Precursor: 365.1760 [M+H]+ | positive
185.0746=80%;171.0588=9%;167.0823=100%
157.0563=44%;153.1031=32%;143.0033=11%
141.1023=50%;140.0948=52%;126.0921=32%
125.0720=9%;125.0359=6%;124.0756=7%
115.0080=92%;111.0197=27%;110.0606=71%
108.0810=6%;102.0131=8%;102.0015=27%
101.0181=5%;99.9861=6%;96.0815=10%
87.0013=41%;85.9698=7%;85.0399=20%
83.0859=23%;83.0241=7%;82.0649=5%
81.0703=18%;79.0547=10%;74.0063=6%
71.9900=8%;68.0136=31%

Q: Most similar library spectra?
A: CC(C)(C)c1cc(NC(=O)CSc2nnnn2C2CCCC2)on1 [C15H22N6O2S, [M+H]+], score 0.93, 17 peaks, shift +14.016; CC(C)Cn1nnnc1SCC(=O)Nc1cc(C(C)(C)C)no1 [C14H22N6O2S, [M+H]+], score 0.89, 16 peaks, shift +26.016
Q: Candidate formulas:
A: C16H24N6O2S (+1.6 ppm), C11H19F3N10O (-2.2 ppm), C21H21FN4O (-3.3 ppm); 71 CHNOPSFCl formulas within 10 ppm
Q: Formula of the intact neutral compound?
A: C16H24N6O2S
Q: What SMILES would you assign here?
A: CC(C)(C)c1cc(NC(=O)CSc2nnnn2C2CCCCC2)on1
Q: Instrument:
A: Bruker timsTOF Pro 2
Q: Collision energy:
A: 60 eV
Q: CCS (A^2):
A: 197.6
